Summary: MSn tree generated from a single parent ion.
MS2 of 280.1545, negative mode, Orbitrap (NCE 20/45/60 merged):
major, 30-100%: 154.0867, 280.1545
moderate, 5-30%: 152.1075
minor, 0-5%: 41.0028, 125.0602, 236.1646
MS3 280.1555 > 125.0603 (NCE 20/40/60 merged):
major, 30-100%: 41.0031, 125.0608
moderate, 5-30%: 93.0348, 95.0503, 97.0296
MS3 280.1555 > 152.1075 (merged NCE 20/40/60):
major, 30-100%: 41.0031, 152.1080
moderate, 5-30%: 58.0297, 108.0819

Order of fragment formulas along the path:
C15H22NO4- -(C8H13NO2)-> C7H9O2-
C15H22NO4- -(C6H8O3)-> C9H14NO-
Q: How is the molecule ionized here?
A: [M-H]-
Q: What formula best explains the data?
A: C15H23NO4
Q: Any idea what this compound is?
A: 6-[3-(oxolan-2-yl)propanoyl]-6-azaspiro[2.5]octane-1-carboxylic acid
Q: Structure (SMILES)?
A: O=C(O)C1CC12CCN(C(=O)CCC1CCCO1)CC2
